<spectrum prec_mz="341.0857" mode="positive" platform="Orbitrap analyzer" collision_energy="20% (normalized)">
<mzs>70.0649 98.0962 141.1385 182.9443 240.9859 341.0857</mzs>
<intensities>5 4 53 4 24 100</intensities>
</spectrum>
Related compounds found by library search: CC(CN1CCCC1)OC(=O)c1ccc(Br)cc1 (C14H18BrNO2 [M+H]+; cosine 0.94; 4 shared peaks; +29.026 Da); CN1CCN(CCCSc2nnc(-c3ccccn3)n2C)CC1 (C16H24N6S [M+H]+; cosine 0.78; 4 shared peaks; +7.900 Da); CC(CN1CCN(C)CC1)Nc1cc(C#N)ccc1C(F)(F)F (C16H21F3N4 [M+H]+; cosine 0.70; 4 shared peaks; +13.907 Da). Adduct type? [M+H]+. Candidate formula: C15H21BrN2O2. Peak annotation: 240.9859 C10H10BrO2+, 182.9443 C7H4BrO+, 141.1385 C8H17N2+, 98.0962 C6H12N+, 70.0649 C4H8N+. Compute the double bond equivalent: 6. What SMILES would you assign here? CC(CN1CCN(C)CC1)OC(=O)c1cccc(Br)c1. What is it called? 1-(4-methylpiperazin-1-yl)propan-2-yl 3-bromobenzoate.
